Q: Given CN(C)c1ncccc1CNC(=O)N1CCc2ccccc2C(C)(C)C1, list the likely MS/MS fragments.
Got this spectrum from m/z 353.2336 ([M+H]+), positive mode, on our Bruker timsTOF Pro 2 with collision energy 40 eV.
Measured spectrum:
Tall | 135.0923, 123.0921
Medium | 92.0500, 202.1232, 178.0980, 117.0703
Short | 159.1174
